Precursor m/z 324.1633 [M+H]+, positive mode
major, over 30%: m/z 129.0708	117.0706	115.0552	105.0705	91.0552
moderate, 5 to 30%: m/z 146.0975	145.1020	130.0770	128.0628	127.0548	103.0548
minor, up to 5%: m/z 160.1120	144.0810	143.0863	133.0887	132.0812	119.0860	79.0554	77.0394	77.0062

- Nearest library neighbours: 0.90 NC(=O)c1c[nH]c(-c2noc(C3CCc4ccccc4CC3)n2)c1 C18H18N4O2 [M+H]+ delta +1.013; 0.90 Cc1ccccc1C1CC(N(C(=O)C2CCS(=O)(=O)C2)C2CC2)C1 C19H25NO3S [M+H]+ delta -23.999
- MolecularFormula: C17H25NO3S
- Neutral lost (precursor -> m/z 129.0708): C7H17NO3S
- Substructures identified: amide, sulfone, benzene ring
- Connectivity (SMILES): Cc1ccccc1C1(CNC(=O)C(C)S(=O)(=O)C(C)C)CC1
- Substance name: N-{[1-(2-methylphenyl)cyclopropyl]methyl}-2-(propane-2-sulfonyl)propanamide
- Instrument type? Bruker timsTOF Pro 2
- Collision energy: 60 eV
- CCS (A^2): 175.2
